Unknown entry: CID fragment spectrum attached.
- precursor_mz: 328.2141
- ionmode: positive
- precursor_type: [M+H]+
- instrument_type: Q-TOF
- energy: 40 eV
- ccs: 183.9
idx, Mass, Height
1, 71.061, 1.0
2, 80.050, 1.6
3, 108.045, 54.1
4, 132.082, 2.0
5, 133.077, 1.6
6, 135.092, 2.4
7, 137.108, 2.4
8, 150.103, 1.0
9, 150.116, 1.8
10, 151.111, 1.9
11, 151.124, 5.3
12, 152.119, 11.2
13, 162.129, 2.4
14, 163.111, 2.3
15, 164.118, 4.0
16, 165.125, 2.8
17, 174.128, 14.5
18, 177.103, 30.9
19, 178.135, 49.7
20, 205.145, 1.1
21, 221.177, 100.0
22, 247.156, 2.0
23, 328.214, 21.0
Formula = C18H25N5O
Smiles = Cc1cc(N2CCN(C(=O)c3c[nH]cc3C)CC2)nc(C(C)C)n1
